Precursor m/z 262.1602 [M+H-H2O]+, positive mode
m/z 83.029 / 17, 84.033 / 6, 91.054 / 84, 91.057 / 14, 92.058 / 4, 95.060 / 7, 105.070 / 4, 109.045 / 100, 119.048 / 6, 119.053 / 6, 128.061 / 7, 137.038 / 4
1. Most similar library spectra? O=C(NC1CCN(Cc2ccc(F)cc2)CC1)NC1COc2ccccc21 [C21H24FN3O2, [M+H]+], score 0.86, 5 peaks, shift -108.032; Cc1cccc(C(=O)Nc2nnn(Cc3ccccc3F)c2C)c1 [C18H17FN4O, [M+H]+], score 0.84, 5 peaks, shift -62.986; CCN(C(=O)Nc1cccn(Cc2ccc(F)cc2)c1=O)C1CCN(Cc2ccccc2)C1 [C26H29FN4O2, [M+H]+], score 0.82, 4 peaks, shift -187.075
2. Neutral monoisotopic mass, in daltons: 279.1635
3. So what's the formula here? C16H22FNO2
4. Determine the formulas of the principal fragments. 119.048 C8H7O+, 109.045 C7H6F+, 91.054 C7H7+
5. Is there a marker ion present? 109.045 = fluorobenzyl
6. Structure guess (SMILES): Cc1ccc(F)cc1C(=O)NCCC1CCOC(C)C1
7. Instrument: Bruker timsTOF Pro 2
8. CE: 60 eV
9. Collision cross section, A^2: 160.9
